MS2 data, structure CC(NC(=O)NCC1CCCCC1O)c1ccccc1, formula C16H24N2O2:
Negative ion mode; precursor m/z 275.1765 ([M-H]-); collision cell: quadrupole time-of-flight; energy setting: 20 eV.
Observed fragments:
40.0183 35 C2H2N-
77.0419 42
97.0660 299 C6H9O-
109.0679 30 C7H9O-
126.0922 328 C7H12NO-
128.1084 999 C7H14NO-
146.0608 422 C9H8NO-
147.0917 22 C9H11N2-
154.0885 177 C8H12NO2-
163.0873 28 C9H11N2O-
275.1767 869 C16H23N2O2-
CCS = 170.5
